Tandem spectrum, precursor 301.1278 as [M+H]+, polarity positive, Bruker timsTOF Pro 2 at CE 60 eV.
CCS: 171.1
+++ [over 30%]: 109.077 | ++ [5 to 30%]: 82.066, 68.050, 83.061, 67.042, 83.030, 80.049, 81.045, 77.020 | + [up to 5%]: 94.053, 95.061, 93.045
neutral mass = 300.1198
precursor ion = C13H16F3N4O+
formula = C13H15F3N4O
rdbe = 7
groups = pyrazole, trifluoromethyl
smiles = n1c(C2(C(F)(F)F)CCC2)noc1C(C)c1cnn(C)c1
